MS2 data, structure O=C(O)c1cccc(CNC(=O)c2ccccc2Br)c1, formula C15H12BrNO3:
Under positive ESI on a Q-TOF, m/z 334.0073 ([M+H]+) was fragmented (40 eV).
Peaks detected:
LOW ABUNDANCE (≤ 5 %)	79.0561, 77.0394, 168.9666, 89.0396, 209.0831
LESS ABUNDANT (5–30 %)	211.9717, 315.9972, 107.0497, 154.9494
ABUNDANT (> 30 %)	135.0446, 182.9446
